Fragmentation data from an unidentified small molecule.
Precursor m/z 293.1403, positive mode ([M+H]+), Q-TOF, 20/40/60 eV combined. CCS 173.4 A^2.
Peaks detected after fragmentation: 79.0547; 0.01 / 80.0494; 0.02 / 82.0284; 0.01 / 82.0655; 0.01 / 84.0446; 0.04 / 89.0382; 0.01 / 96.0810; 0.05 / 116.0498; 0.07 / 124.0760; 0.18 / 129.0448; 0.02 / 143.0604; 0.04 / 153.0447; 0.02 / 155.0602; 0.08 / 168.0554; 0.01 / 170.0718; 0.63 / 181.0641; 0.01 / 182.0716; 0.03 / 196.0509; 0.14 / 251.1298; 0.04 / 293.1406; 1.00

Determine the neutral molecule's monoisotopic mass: 292.1324. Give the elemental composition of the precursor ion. C17H17N4O+. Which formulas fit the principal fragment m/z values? 251.1298 C15H15N4+; 170.0718 C10H8N3+; 155.0602 C10H7N2+; 143.0604 C9H7N2+; 124.0760 C7H10NO+; 96.0810 C6H10N+; 84.0446 C4H6NO+. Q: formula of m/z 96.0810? C6H10N+. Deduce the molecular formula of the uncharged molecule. C17H16N4O. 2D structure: N#Cc1cnc2ccccc2c1NC1CC(=O)N(C2CC2)C1. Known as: 4-[(1-cyclopropyl-5-oxopyrrolidin-3-yl)amino]quinoline-3-carbonitrile.
